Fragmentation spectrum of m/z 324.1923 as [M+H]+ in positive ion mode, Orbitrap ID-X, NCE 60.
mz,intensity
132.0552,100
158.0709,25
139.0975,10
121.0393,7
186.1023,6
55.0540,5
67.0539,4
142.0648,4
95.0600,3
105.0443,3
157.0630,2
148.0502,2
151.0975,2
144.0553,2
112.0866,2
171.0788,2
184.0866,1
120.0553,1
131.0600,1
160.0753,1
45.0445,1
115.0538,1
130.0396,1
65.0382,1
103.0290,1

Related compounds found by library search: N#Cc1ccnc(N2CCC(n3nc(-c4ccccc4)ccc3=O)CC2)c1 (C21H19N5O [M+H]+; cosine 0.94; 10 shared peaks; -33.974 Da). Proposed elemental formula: C17H21N7. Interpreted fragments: 186.1023 C11H12N3+; 158.0709 C9H8N3+; 142.0648 C10H8N+; 139.0975 C6H11N4+; 132.0552 C7H6N3+; 95.0600 C5H7N2+; 67.0539 C5H7+; 55.0540 C4H7+. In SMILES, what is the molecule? CN(C)c1cc(NC2CCN(c3cc(C#N)ccn3)CC2)ncn1. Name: 2-(4-{[6-(dimethylamino)pyrimidin-4-yl]amino}piperidin-1-yl)pyridine-4-carbonitrile.
